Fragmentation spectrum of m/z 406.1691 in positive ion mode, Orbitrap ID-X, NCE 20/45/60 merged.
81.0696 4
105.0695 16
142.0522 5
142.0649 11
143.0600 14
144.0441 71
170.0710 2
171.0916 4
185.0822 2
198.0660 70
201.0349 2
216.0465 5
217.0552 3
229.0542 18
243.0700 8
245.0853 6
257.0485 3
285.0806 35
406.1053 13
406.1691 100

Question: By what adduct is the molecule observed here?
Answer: [M+H]+
Question: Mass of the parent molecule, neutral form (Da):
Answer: 405.1623
Question: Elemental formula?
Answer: C22H23N5OS
Question: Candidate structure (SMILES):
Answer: CCn1c(SCC(=O)NCCc2ccccc2)nnc1-c1c[nH]c2ccccc12
